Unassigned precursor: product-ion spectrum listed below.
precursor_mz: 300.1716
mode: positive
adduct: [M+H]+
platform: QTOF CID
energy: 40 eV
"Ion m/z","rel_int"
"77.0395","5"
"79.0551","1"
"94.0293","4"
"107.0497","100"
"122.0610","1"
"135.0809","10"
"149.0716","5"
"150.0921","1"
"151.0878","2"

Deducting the [M+H]+ adduct from the precursor gives 300.1716 - 1.0073 = 299.1643 Da.
Formula: C17H21N3O2, +3.2 ppm, RDBE 9 (one of 22 candidates at 10 ppm).
Interpretation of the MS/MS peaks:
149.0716 C8H9N2O+, loss of C9H13NO
135.0809 C9H11O+, loss of C8H11N3O
107.0497 C7H7O+, loss of C10H15N3O; hydroxybenzyl
77.0395 C6H5+, loss of C11H17N3O2; phenyl
Substructures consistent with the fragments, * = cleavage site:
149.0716 *C(=O)c1cnc(CC)nc1C
135.0809 *Cc1ccc(OCC)cc1
77.0395 *c1ccc(*)cc1
In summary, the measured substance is CCOc1ccc(CNC(=O)c2cnc(CC)nc2C)cc1, of composition C17H21N3O2.
